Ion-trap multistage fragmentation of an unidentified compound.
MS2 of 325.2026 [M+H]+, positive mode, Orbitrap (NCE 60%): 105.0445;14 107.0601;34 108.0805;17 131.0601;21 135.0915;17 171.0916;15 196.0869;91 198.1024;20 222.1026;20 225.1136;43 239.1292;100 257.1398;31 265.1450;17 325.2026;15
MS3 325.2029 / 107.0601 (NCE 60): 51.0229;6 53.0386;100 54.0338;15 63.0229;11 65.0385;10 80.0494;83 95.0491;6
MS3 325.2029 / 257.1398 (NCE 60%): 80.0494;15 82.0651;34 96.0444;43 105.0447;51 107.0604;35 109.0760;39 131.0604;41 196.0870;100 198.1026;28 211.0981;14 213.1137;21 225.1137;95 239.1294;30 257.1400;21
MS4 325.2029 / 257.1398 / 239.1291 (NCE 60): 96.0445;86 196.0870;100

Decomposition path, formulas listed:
C19H25N4O+, minus C5H8 gives C14H17N4O+, minus H2O gives C14H15N4+
formula	C19H24N4O
smiles	CC(C)C1CN(c2nc(-c3ccccn3)nc3c2CCC3)CCO1
